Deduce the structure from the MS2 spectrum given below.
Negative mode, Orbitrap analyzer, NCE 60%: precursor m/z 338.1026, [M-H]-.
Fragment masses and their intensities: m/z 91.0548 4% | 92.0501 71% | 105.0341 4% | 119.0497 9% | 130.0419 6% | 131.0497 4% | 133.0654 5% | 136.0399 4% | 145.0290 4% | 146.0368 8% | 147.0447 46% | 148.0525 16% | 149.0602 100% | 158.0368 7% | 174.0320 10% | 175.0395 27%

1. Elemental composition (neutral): C19H17NO5
2. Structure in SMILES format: O=C(O)c1ccc(NC(=O)C2CC2c2ccc3c(c2)OCCO3)cc1
